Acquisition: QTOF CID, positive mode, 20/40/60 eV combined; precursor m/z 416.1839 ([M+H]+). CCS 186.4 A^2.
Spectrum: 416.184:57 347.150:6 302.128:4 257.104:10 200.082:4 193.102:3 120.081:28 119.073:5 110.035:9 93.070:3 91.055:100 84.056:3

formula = C22H21N7O2
smiles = n1(Cc2ccc(CNC(=O)C(=O)Nc3ccnn3Cc3ccccc3)cc2)cncn1
